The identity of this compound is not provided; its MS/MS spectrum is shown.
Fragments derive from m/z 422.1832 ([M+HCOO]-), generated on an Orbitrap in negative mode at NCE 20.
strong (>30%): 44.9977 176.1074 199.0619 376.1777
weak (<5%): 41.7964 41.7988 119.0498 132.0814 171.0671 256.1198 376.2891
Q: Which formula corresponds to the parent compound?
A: C21H23N5O2
Q: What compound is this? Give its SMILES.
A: O1C(C)CN(C(=O)NCc2ccc(-n3ccnc3)nc2)CC1c1ccccc1
